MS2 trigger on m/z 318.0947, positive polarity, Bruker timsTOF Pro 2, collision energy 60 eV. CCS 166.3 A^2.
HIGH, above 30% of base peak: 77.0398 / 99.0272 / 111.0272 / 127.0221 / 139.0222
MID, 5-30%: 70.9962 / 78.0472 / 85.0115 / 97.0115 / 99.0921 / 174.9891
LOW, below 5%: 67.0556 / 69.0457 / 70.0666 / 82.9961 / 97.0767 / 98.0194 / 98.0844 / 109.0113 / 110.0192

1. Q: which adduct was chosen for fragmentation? [M+H]+
2. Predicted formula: C12H19N3O3S2
3. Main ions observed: 174.9891 C6H7O2S2+, 111.0272 C6H7S+, 99.0921 C5H11N2+, 99.0272 C5H7S+, 97.0115 C5H5S+
4. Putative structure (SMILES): Cc1cc(C)c(S(=O)(=O)N2CCCN(C(N)=O)CC2)s1
